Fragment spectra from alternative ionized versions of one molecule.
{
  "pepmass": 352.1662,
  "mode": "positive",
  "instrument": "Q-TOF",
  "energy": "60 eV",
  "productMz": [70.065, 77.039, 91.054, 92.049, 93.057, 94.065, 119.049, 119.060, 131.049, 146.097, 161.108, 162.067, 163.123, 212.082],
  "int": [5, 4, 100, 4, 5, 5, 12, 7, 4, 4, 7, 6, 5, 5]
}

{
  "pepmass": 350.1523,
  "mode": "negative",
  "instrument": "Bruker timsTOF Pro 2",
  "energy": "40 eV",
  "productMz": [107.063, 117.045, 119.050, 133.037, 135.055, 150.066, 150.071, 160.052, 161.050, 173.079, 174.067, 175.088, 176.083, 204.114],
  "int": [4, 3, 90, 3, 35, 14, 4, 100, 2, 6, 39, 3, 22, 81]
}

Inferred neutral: 351.1589 from 352.1662 as [M+H]+, 351.1596 from 350.1523 as [M-H]-
1. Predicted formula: C20H21N3O3
2. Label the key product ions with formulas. from the [M+H]+ precursor, 162.067 C8H8N3O+; 161.108 C10H13N2+; 119.060 C7H7N2+; 119.049 C8H7O+; 91.054 C7H7+
3. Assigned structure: NC(=O)c1ccc(N2CCCC2)c(NC(=O)C2Cc3ccccc3O2)c1
